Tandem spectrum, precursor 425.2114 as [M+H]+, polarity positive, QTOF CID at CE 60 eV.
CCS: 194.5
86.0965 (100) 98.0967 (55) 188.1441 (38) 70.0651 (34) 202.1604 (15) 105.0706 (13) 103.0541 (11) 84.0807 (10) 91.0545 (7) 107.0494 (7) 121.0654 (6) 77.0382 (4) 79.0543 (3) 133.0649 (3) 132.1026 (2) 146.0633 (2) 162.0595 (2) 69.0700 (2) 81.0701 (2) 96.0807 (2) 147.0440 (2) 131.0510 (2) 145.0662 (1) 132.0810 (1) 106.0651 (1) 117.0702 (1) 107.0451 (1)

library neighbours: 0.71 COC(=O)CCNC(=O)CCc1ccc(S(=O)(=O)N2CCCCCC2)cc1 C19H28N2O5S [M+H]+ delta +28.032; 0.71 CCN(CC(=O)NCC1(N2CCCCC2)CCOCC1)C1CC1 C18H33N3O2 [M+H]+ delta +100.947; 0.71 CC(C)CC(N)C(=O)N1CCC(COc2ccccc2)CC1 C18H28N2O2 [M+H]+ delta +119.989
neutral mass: 424.2032
candidate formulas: C21H32N2O5S (+2.2 ppm), C13H27F2N10O2P (+4.0 ppm), C19H26F6N4 (-4.8 ppm); 125 CHNOPSFCl formulas within 10 ppm
formula: C21H32N2O5S
fragments: 202.1604 C14H20N+; 188.1441 C13H18N+; 105.0706 C8H9+; 103.0541 C8H7+; 98.0967 C6H12N+; 86.0965 C5H12N+; 84.0807 C5H10N+; 70.0651 C4H8N+
smiles: CC(C)CC(NC(=O)CCc1ccc(S(=O)(=O)N2CCCCCC2)cc1)C(=O)O
